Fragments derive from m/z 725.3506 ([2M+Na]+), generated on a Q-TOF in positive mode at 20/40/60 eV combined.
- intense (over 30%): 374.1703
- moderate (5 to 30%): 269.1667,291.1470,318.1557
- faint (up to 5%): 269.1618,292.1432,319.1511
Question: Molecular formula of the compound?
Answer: C18H21N7O
Question: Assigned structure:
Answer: CC(C)(C(=O)N1CCN(c2ccc3nnnn3n2)CC1)c1ccccc1
